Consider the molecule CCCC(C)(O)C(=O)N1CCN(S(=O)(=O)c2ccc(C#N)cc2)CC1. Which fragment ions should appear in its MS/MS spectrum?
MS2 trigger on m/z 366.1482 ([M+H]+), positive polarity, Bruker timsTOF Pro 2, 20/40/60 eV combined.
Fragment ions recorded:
strong (>30%): 252.0805
medium (5-30%): 85.0765 87.0807 97.0654 102.0346 278.0593 348.1380 366.1491
Ion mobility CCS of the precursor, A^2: 188.0
